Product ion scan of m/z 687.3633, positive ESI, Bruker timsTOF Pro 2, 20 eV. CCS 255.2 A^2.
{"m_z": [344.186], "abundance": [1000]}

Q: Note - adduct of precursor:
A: [2M+H]+
Q: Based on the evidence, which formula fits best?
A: C20H25NO4
Q: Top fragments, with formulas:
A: 344.186 C20H26NO4+
Q: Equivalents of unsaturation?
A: 9
